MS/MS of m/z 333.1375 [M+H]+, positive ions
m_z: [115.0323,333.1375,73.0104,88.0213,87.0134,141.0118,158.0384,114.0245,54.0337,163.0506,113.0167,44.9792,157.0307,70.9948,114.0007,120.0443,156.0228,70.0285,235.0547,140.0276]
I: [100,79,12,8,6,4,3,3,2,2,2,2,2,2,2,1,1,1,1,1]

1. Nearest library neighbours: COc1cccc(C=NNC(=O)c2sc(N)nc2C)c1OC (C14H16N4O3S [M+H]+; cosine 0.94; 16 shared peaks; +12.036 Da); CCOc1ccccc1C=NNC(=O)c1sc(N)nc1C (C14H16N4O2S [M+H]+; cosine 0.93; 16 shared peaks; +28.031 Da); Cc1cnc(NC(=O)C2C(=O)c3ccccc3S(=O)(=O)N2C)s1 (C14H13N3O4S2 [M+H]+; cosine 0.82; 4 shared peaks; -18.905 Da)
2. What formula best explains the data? C16H20N4O2S
3. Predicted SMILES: CCCCOc1ccc(C=NNC(=O)c2sc(N)nc2C)cc1
4. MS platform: Orbitrap ID-X
5. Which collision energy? NCE 20/45/60 merged
